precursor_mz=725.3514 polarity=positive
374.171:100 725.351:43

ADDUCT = [2M+Na]+
FORMULA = C18H21N7O
PRECURSOR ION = C36H42N14NaO2+
RDBE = 12
INSTRUMENT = Bruker timsTOF Pro 2
COLLISION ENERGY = 20 eV
CCS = 259.7
